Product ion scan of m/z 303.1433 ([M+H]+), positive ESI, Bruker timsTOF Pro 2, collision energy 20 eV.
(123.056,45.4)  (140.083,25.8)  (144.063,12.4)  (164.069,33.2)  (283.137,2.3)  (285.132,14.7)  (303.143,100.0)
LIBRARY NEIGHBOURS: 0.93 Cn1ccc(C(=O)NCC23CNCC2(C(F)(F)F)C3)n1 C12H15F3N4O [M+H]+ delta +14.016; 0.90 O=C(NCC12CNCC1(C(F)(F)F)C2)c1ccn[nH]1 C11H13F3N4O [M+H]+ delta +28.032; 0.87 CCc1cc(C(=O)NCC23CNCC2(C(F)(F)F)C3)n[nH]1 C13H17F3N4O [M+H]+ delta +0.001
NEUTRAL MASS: 302.1354
CANDIDATE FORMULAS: C9H23ClN4O5 (+1.1 ppm), C13H17F3N4O (+1.9 ppm), C10H24ClFN4OS (+5.6 ppm), C16H16F2N4 (+5.7 ppm), C10H18N6O5 (+7.1 ppm); 34 CHNOPSFCl formulas within 10 ppm
FORMULA: C13H17F3N4O
SMILES: CCn1ccc(C(=O)NCC23CNCC2(C(F)(F)F)C3)n1
